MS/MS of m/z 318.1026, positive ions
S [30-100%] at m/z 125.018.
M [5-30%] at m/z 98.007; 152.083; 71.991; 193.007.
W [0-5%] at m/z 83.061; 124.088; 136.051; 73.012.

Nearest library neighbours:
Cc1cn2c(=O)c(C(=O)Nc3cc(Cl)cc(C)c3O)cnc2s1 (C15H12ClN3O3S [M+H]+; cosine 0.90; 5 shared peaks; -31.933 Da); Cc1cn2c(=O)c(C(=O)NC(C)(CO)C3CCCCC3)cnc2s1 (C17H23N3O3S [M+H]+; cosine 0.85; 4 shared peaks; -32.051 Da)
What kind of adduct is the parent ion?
[M+H]+
Chemical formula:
C14H15N5O2S
Precursor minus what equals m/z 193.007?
C6H11N3
Structure, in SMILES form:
Cc1cn2c(=O)c(C(=O)Nc3c(C)c(C)nn3C)cnc2s1
Which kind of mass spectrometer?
Bruker timsTOF Pro 2
Which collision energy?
60 eV
Collision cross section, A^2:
173.7
